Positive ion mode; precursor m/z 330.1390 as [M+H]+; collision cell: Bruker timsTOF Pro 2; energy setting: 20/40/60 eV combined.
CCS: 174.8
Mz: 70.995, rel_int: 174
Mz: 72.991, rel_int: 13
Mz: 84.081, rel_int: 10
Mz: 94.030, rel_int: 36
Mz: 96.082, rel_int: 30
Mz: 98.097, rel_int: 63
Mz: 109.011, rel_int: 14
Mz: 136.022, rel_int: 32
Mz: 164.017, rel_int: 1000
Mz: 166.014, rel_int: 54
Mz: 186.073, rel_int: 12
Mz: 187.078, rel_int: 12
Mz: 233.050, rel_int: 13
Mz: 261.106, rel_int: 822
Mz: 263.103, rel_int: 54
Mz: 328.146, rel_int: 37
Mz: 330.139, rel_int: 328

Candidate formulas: C17H25Cl2NO (+1.2 ppm), C16H19N5OS (+2.1 ppm), C15H23NO5S (+6.2 ppm); 45 CHNOPSFCl formulas within 10 ppm
Which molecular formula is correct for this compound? C16H19N5OS
Product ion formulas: 98.097 C6H12N+, 96.082 C6H10N+
Elucidated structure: c1coc(-c2nc(CN3CCCCC3Cn3cncn3)cs2)c1
Record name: 1-{[2-(furan-2-yl)-1,3-thiazol-4-yl]methyl}-2-[(1H-1,2,4-triazol-1-yl)methyl]piperidine
